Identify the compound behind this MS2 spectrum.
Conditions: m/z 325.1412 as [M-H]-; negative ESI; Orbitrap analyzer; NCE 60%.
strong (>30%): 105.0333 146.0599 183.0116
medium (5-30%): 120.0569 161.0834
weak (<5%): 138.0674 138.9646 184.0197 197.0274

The [M-H]- assignment implies a neutral mass of 325.1412 + 1.0073 = 326.1485 Da.
25 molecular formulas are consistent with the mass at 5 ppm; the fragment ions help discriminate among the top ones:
C11H19ClN10 +0.6 ppm, 82%
C16H18N6O2 -2.0 ppm, 82%
C11H18F4N6O +2.0 ppm, 70%
C8H20ClFN10O -2.9 ppm, 65%
Coverage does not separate C16H18N6O2 from C11H19ClN10; the formula is C16H18N6O2 (-2.0 ppm, RDBE 11).
Identify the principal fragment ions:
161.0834 C8H9N4-, loss of C8H8N2O2
146.0599 C7H6N4-, loss of C9H11N2O2
138.0674 C6H8N3O-, loss of C10H9N3O
120.0569 C6H6N3-, loss of C10H11N3O2
Assigned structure COc1ncccc1CNC(=O)Nc1cnc2c(c1)c(C)nn2C; molecular formula C16H18N6O2.
